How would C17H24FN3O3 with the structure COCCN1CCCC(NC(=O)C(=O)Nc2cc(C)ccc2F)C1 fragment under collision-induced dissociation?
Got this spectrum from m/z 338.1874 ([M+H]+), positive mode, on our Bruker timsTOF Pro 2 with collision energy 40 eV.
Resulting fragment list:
82.0659 62
84.0815 140
88.0765 33
110.0970 241
114.0919 53
125.0712 22
142.1230 469
153.1027 999
185.1289 274
263.1200 21
